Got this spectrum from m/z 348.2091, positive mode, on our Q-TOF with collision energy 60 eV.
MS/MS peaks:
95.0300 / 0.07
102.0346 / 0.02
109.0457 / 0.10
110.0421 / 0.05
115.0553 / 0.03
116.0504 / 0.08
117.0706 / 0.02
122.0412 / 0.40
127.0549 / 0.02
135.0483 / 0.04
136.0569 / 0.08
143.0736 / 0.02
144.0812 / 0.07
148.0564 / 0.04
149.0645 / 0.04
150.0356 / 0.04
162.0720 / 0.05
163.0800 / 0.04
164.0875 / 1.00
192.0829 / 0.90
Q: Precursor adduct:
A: [M+H]+
Q: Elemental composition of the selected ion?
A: C19H27FN3O2+
Q: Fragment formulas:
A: 192.0829 C11H11FNO+, 164.0875 C10H11FN+, 122.0412 C7H5FN+
Q: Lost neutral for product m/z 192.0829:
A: C8H16N2O
Q: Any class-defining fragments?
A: 109.0457 = fluorobenzyl
Q: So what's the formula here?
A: C19H26FN3O2
Q: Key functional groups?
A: amide, aniline nitrogen, benzene ring, piperidine, pyrrolidine, aryl fluoride
Q: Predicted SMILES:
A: CCC(=O)NC1CCCN(C(=O)c2ccc(N3CCCC3)c(F)c2)C1
